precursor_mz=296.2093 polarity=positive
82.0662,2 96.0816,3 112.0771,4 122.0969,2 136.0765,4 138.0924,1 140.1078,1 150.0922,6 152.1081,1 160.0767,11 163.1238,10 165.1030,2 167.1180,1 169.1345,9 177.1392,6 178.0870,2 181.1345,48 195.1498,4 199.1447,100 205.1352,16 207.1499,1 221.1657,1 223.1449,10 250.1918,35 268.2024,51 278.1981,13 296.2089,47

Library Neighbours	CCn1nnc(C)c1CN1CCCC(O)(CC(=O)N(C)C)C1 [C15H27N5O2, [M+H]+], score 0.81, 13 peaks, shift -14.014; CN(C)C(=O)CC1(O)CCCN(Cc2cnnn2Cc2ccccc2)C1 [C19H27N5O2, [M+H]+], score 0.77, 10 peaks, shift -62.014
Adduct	[M+H]+
Formula	C14H25N5O2
Fragments	278.1981 C14H24N5O+, 199.1447 C10H19N2O2+, 181.1345 C10H17N2O+
Groups	amide; alcohol; tertiary amine; piperidine
Smiles	CCn1nncc1CN1CCCC(O)(CC(=O)N(C)C)C1
Name	2-{1-[(1-ethyl-1H-1,2,3-triazol-5-yl)methyl]-3-hydroxypiperidin-3-yl}-N,N-dimethylacetamide
Instrument	Bruker timsTOF Pro 2
Collision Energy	20 eV
